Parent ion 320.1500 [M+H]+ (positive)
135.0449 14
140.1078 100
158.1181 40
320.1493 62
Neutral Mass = 319.1420
Formula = C17H21NO5
Fragments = 158.1181 C8H16NO2+; 140.1078 C8H14NO+; 135.0449 C8H7O2+
Rdbe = 8
Smiles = O=C(O)CCC1CCCCN1C(=O)Cc1ccc2c(c1)OCO2
Name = 3-{1-[2-(1,3-dioxaindan-5-yl)acetyl]piperidin-2-yl}propanoic acid
Instrument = Bruker timsTOF Pro 2
Collision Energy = 20 eV
Ccs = 173.4
